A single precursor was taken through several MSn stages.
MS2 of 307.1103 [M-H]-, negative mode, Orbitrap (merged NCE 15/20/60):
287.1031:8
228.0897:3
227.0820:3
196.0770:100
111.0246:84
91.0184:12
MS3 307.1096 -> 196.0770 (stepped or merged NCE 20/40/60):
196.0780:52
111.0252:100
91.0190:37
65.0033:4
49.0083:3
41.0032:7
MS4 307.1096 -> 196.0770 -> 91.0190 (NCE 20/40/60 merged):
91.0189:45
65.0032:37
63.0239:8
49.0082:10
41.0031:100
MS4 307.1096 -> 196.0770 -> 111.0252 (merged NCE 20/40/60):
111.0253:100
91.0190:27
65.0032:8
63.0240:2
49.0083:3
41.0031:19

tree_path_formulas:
C15H16FN2O4- -(C2H6FNO3)-> C13H10NO- -(C7H7N)-> C6H3O-
FORMULA	C15H17FN2O4
SMILES	CCCN(C(=O)c1c(O)cccc1F)C1CC(=O)N(C)C1=O
